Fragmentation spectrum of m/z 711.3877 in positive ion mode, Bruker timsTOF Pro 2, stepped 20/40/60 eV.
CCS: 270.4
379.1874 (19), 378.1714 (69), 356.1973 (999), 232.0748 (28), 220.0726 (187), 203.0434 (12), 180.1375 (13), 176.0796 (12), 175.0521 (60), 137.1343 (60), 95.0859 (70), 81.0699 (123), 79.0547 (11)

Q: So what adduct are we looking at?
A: [2M+H]+
Q: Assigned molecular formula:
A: C20H25N3O3
Q: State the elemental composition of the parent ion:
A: C40H51N6O6+
Q: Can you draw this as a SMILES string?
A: CC1CCN(C(=O)COc2nnc(-c3ccccc3)o2)C2CCCCC12
